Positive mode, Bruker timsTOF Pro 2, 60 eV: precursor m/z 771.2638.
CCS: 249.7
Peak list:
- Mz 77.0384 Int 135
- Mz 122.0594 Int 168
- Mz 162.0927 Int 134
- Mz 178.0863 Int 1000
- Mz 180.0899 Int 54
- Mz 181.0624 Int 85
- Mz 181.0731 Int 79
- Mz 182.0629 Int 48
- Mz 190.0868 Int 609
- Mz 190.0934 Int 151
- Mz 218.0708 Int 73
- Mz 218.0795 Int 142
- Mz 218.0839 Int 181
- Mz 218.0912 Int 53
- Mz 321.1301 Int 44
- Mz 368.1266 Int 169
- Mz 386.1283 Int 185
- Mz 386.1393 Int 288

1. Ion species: [2M+H]+
2. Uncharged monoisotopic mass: 385.1274
3. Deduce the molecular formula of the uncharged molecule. C19H19N3O6
4. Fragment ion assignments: 218.0795 C12H12NO3+; 190.0868 C11H12NO2+; 181.0624 C8H9N2O3+; 178.0863 C10H12NO2+; 162.0927 C10H12NO+; 122.0594 C7H8NO+; 77.0384 C6H5+
5. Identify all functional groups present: amide, lactam, methoxy, nitro, benzene ring
6. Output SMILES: COc1ccc([N+](=O)[O-])cc1NC(=O)COc1cccc(N2CCCC2=O)c1
7. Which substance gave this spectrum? N-(2-methoxy-5-nitrophenyl)-2-[3-(2-oxopyrrolidin-1-yl)phenoxy]acetamide
